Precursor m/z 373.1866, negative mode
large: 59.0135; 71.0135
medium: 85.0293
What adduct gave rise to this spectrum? [M-H]-. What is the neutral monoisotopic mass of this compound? 374.1941. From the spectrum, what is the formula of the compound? C18H30O8. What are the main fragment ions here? 85.0293 C4H5O2-, 71.0135 C3H3O2-, 59.0135 C2H3O2-. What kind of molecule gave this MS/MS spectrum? Lipids and lipid-like molecules > Fatty Acyls > Fatty acyl glycosides. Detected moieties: carboxylic acid, alcohol, glycoside. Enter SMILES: CCC=CCC1C(CC(=O)O)CCC1OC1OC(CO)C(O)C(O)C1O. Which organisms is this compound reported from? Perilla frutescens. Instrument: Orbitrap ID-X. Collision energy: 60% (normalized).
